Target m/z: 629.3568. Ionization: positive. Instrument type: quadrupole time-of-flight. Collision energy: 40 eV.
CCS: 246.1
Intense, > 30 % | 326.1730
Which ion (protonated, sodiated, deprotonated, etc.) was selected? [2M+Na]+
Formula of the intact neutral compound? C18H25NO3
